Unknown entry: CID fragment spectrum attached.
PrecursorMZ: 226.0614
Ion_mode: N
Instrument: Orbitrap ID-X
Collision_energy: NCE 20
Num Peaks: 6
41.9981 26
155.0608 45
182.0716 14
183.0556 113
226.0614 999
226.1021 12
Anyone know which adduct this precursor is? [M-H]-. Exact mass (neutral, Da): 227.0695. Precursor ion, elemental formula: C12H8N3O2-. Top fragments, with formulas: 183.0556 C11H7N2O-; 155.0608 C10H7N2-. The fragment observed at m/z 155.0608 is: C10H7N2-. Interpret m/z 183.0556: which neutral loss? CHNO. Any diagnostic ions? 41.9981 = cyanate. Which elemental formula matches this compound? C12H9N3O2. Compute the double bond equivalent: 10. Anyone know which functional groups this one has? phenol; benzene ring; imidazole. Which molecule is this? 5-[(1H-indol-3-yl)methylidene]imidazolidine-2,4-dione. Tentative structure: O=c1[nH]c(O)c(C=C2C=Nc3ccccc32)[nH]1.
